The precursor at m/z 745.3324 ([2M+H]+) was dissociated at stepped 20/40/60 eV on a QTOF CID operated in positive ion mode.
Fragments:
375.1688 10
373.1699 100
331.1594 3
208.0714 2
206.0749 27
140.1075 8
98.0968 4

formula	C19H24N4O2S
smiles	CC(=O)NC1(C(=O)Nc2ccc(Sc3nccn3C)cc2)CCCCC1
name	1-acetamido-N-{4-[(1-methyl-1H-imidazol-2-yl)sulfanyl]phenyl}cyclohexane-1-carboxamide
